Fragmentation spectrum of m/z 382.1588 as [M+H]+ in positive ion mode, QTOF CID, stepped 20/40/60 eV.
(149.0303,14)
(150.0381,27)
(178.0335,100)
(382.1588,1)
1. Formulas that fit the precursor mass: C21H23N3O2S (+1.1 ppm), C26H23NS (-9.4 ppm), C12H26ClF2N3O6 (+9.7 ppm); 93 CHNOPSFCl formulas within 10 ppm
2. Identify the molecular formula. C21H23N3O2S
3. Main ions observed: 178.0335 C9H8NOS+, 150.0381 C8H8NS+, 149.0303 C8H7NS+
4. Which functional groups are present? amide; tertiary amine; benzene ring; piperazine; thiazole
5. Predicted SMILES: Cn1c(=O)sc2cc(CN3CCN(C(=O)Cc4ccccc4)CC3)ccc21
